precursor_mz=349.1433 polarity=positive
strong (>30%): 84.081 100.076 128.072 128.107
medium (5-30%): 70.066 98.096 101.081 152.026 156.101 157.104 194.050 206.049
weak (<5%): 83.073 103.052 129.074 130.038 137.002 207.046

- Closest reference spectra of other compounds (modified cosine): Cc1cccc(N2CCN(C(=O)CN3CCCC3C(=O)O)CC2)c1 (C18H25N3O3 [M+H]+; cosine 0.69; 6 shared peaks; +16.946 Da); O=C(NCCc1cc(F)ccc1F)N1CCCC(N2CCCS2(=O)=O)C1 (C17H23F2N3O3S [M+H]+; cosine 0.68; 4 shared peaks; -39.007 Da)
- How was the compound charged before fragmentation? [M+H]+
- Molecular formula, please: C17H21ClN4O2
- Note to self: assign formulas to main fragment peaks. 206.049 C10H9ClN3+; 156.101 C8H14NO2+; 128.107 C7H14NO+; 128.072 C6H10NO2+; 100.076 C5H10NO+; 98.096 C6H12N+; 84.081 C5H10N+; 70.066 C4H8N+
- Please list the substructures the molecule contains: ester; tertiary amine; benzene ring; pyrrolidine; aryl chloride
- SMILES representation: CCOC(=O)C1CCCN1Cc1nnc(-c2ccc(Cl)cc2)n1C
- MS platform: Bruker timsTOF Pro 2
- Collision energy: 60 eV
- Collision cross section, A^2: 265.6
